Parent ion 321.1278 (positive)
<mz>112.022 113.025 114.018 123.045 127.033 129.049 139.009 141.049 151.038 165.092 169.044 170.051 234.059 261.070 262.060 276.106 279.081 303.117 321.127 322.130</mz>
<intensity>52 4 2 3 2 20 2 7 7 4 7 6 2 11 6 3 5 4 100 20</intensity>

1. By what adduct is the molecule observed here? [M+H]+
2. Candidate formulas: C16H20N2O3S (+3.3 ppm), C14H17FN6S (-4.4 ppm), C12H20N2O8 (-4.5 ppm), C9H14F6N6 (+6.6 ppm), C18H21ClO3 (+8.1 ppm); 56 CHNOPSFCl formulas within 10 ppm
3. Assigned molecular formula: C16H20N2O3S
4. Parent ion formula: C16H21N2O3S+
5. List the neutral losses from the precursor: C3H6 (propene) to 279.081
6. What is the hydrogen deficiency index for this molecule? 8
7. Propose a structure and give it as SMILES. CCCOc1ccccc1OCC(=O)NCc1nc(C)cs1
8. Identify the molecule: N-[(4-methyl-1,3-thiazol-2-yl)methyl]-2-(2-propoxyphenoxy)acetamide
9. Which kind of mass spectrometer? Bruker timsTOF Pro 2
10. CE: 20 eV
11. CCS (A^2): 174.9
